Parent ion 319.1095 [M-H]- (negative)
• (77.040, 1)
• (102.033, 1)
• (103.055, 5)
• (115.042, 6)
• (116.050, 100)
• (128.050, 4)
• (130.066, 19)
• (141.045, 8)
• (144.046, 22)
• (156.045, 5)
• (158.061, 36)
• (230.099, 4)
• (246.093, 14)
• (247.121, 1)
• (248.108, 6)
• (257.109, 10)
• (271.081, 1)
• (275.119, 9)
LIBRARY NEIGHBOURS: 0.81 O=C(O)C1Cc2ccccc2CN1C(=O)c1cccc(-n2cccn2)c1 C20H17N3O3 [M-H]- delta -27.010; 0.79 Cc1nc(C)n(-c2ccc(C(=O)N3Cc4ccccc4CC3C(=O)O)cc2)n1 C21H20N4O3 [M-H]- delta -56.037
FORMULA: C19H16N2O3
SMILES: N#CCc1cccc(C(=O)N2Cc3ccccc3CC2C(=O)O)c1
INSTRUMENT: Bruker timsTOF Pro 2
COLLISION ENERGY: 40 eV
CCS: 179.5
